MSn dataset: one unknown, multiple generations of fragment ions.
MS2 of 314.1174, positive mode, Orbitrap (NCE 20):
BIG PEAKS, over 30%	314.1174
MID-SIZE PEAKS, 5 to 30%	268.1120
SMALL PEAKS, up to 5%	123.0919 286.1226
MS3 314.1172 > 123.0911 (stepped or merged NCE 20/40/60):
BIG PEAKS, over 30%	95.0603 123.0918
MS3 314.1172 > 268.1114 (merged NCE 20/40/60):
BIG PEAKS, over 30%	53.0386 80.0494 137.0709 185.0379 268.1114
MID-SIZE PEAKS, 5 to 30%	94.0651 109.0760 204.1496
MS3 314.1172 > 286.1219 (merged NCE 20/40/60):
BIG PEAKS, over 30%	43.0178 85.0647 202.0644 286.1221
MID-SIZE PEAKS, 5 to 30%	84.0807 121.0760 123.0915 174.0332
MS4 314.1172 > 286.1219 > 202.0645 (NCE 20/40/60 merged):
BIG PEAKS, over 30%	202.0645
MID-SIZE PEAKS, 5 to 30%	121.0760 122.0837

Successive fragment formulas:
C13H20N3O4S+ -(C6H9NO4S)-> C7H11N2+
C13H20N3O4S+ -(CH2O2)-> C12H18N3O2S+
C13H20N3O4S+ -(CO)-> C12H20N3O3S+ -(C5H8O)-> C7H12N3O2S+
Q: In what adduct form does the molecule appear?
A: [M+H]+
Q: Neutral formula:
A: C13H19N3O4S
Q: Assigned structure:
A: Cn1nc(C2CC2)cc1S(=O)(=O)N1CCCC1(C)C(=O)O
